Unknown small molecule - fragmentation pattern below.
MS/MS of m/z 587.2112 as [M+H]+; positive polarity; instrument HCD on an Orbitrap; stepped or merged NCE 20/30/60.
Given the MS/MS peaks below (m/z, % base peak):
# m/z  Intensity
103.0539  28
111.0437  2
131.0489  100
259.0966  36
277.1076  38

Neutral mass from [M+H]+: 587.2112 - 1.0073 = 586.2039 Da.
355 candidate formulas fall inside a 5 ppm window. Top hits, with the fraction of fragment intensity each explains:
C29H29F3N4O6 0.0 ppm, 100%
C25H34F4O11 +0.3 ppm, 100%
C27H26N10O6 +0.4 ppm, 100%
C30H34O12 -1.9 ppm, 100%
Fragment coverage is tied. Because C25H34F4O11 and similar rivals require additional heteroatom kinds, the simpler C30H34O12 is chosen (-1.9 ppm; RDBE 14).
Fragments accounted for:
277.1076 C15H17O5+, loss of C15H18O7
259.0966 C15H15O4+, loss of C15H20O8
131.0489 C9H7O+, loss of C21H28O11
103.0539 C8H7+, loss of C22H28O12
Fragment-to-structure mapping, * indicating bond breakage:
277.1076 *C1OC(C)C(O)C(O)C1OC(=O)C=Cc1ccccc1
Class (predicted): Cinnamic acid esters
Record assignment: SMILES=CC1OC(OCC2OC(OC(=O)C=Cc3ccccc3)C(O)C(O)C2O)C(OC(=O)C=Cc2ccccc2)C(O)C1O; formula=C30H34O12
